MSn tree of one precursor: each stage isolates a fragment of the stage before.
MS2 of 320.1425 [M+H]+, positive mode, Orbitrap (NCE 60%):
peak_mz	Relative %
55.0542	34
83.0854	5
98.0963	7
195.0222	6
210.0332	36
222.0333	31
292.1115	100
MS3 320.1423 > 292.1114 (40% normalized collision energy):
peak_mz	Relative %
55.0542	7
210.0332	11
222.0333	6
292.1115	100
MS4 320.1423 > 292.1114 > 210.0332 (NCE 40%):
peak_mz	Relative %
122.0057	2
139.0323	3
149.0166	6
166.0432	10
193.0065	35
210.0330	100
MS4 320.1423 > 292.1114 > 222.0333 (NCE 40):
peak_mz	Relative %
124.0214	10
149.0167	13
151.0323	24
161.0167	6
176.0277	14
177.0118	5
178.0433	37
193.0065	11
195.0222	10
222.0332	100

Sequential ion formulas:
C16H22N3O2S+ -(C2H4)-> C14H18N3O2S+ -(C5H10)-> C9H8N3O2S+
Formula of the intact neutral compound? C16H21N3O2S
Give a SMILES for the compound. CCOC(=O)c1sc2ncnc(N3CCCC(C)C3)c2c1C
